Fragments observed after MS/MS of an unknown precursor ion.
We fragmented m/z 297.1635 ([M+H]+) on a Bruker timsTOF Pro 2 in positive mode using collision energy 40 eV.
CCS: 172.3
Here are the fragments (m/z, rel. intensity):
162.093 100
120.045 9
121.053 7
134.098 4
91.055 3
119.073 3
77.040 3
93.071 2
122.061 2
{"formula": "C15H24N2O2S", "smiles": "CSC(CO)C(C)NC(=O)c1cc(C)n(C2CC2)c1C"}
